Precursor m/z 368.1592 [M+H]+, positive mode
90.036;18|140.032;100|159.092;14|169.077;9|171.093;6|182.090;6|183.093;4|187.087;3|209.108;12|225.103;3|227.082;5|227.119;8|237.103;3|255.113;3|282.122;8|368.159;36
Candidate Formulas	C21H22FN3S (+0.2 ppm), C10H19F2N9O4 (-2.4 ppm), C18H20F3N3O2 (+3.2 ppm), C10H19F6N7O (-9.8 ppm); 77 CHNOPSFCl formulas within 10 ppm
Formula	C18H20F3N3O2
Fragments	282.122 C14H15F3N3+; 159.092 C10H11N2+; 140.032 C4H5F3NO+
Smiles	Cc1ccccc1-n1nccc1C1OCCC1C(=O)N(C)CC(F)(F)F
Name	(2S,3S)-N-methyl-2-[1-(2-methylphenyl)-1H-pyrazol-5-yl]-N-(2,2,2-trifluoroethyl)oxolane-3-carboxamide
Instrument	Bruker timsTOF Pro 2
Collision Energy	40 eV
Ccs	177.4
